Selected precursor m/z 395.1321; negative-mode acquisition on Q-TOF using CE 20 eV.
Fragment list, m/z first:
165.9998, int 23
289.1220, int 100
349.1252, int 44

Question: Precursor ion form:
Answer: [M+HCOO]-
Question: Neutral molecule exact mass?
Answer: 350.1334
Question: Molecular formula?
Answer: C14H26N2O4S2
Question: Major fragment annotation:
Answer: 349.1252 C14H25N2O4S2-; 289.1220 C12H21N2O4S-; 165.9998 C4H8NO2S2-
Question: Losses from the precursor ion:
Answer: CH2O2 (formic acid from the adduct) to 349.1252
Question: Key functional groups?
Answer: amide; sulfonamide; thioether
Question: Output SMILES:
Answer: CC1CCC(CCC(=O)NCCS(=O)(=O)N2CCSCC2)O1
Question: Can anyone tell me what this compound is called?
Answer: 3-(5-methyloxolan-2-yl)-N-[2-(thiomorpholine-4-sulfonyl)ethyl]propanamide
